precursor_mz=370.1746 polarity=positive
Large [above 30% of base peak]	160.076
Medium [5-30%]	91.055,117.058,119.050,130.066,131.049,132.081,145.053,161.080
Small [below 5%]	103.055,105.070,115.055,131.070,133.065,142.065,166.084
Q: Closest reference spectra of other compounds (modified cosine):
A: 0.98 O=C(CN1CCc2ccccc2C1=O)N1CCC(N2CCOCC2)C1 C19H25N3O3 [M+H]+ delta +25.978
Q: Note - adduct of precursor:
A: [M+H]+
Q: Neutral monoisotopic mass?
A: 369.1664
Q: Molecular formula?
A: C18H22F3N3O2
Q: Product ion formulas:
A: 160.076 C10H10NO+; 145.053 C9H7NO+; 132.081 C9H10N+; 130.066 C9H8N+; 119.050 C8H7O+
Q: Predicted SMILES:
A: O=C(CN1CCc2ccccc2C1=O)NC1CCCN(CC(F)(F)F)C1
Q: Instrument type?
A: Bruker timsTOF Pro 2
Q: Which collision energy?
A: 60 eV
Q: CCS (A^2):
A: 180.8
